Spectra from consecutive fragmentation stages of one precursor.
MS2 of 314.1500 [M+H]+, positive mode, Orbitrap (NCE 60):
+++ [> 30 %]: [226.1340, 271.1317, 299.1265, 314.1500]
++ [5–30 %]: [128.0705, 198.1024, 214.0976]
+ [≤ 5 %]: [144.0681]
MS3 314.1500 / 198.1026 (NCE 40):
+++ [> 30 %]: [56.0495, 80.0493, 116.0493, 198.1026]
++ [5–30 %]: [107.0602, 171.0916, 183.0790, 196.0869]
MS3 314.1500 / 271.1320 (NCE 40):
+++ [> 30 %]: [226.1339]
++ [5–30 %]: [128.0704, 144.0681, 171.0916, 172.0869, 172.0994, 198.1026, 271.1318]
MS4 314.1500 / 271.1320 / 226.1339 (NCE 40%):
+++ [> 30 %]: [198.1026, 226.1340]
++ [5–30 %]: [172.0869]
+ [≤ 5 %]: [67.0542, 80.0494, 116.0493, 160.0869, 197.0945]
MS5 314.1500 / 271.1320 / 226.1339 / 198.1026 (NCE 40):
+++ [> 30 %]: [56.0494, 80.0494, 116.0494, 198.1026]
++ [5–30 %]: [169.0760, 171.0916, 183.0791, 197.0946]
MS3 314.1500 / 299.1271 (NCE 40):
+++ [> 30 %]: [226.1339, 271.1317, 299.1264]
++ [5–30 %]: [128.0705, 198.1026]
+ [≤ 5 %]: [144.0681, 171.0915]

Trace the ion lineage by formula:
C17H20N3O3+, minus C5H8O3 gives C12H12N3+
C17H20N3O3+, minus CH3 gives C16H17N3O3+
Neutral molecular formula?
C17H19N3O3
Structural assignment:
COc1ccc(-c2cc(N3CCCC(C(=O)O)C3)ncn2)cc1
